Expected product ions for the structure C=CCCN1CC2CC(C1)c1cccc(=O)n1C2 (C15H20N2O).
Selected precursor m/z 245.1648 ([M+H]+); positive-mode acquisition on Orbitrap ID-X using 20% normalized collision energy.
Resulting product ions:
58.0647; I=35 (C3H8N+) / 98.0959; I=135 (C6H12N+) / 203.1176; I=86 (C12H15N2O+) / 245.1648; I=999 (C15H21N2O+)
